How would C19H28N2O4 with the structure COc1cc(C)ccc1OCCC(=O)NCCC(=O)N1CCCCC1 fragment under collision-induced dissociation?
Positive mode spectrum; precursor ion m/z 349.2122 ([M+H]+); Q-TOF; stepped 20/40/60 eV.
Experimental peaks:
**>30%** 264.123, 86.097, 140.108, 193.087, 136.053, 349.213
**5-30%** 151.076, 157.134, 112.077, 222.113, 204.102
**<5%** 135.045, 69.070, 91.055, 123.081, 192.103
